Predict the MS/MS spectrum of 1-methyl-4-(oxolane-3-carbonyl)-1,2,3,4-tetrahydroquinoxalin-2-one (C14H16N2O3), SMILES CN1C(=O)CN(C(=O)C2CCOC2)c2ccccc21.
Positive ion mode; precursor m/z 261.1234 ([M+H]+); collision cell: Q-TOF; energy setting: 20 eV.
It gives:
+++ over 30% | 163.0872
++ 5 to 30% | 243.1131	261.1231	99.0443	215.0814
+ up to 5% | 135.0920	215.1176	71.0497	187.0858	161.0717	201.0661
Ion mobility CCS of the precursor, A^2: 156.3
